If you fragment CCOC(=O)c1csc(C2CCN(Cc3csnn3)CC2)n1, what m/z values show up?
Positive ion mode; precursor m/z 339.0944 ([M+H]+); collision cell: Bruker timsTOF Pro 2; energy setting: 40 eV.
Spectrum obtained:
dominant, > 30 % at m/z 70.996 96.081 [C6H10N+] 154.069 [C8H12NS+] 195.059 [C9H11N2OS+].
intermediate, 5–30 % at m/z 82.066 [C5H8N+] 111.986 [C4H2NOS+] 120.082 121.089 167.028 167.064 [C8H11N2S+] 182.028 [C8H8NO2S+] 193.044 [C9H9N2OS+] 196.055 203.028 [C10H7N2OS+] 204.037 [C10H8N2OS+] 210.059 [C10H12NO2S+] 213.070 [C9H13N2O2S+] 232.067 241.101 [C11H17N2O2S+] 253.101 [C12H17N2O2S+].
